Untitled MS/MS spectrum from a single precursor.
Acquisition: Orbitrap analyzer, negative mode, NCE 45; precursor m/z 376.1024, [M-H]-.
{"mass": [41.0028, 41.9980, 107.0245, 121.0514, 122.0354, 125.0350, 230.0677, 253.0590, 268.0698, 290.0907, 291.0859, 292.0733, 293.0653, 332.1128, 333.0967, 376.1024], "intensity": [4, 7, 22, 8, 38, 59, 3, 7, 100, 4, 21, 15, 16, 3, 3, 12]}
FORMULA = C17H14F3N5O2
GROUPS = amide; benzene ring; pyrazole; pyrimidine; trifluoromethyl
SMILES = Cc1cc(NC(=O)c2cccc(C(F)(F)F)c2)n(-c2nc(=O)cc(C)[nH]2)n1
